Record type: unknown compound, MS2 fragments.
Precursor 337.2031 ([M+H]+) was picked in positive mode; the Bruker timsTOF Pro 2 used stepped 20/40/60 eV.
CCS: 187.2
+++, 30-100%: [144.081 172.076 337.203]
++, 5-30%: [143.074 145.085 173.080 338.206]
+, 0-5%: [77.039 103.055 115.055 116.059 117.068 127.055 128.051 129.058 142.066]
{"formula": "C20H24N4O", "smiles": "Cn1cc(C2CCN(Cc3cc4ccccc4n(C)c3=O)CC2)cn1"}
